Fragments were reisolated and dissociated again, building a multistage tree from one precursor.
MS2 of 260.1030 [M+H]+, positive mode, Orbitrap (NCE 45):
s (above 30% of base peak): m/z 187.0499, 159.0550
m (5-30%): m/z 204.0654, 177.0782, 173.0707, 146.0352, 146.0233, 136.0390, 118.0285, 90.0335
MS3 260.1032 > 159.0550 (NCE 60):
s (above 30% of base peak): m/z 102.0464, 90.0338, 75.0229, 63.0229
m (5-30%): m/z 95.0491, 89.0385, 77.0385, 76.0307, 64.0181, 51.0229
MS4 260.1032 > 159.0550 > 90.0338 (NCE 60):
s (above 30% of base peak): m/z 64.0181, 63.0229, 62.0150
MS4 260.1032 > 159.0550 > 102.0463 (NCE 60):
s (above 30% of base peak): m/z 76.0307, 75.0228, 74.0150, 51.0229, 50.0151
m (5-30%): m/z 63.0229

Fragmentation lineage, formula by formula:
C13H14N3O3+ -(C4H7NO2)-> C9H7N2O+ -(C3H3NO)-> C6H4N+
1. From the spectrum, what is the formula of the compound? C13H13N3O3
2. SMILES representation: Cc1nnc(-c2cccc(C(=O)N3CC(O)C3)c2)o1
